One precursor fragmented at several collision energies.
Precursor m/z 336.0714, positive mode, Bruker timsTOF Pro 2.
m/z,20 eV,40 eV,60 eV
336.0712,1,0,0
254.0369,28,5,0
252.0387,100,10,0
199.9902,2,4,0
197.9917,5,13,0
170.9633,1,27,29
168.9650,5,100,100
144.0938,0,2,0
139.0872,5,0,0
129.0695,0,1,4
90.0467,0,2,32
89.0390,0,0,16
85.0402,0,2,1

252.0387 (C12H15BrN+) is most intense at low collision energy but is overtaken by 168.9650 (C7H6Br+) at high collision energy.
Adduct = [M+H]+
Fragments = 252.0387 C12H15BrN+, 197.9917 C8H9BrN+, 168.9650 C7H6Br+, 90.0467 C7H6+, 89.0390 C7H5+
Formula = C15H18BrN3O
Smiles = N(Cc1cccc(Br)c1)(Cc1nnc(C)o1)CC1CC1
